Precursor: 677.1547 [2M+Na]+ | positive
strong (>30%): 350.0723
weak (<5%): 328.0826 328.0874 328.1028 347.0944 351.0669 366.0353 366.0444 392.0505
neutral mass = 327.0819
formula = C17H11F2N3O2
instrument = Bruker timsTOF Pro 2
collision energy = 20 eV
ccs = 239.7
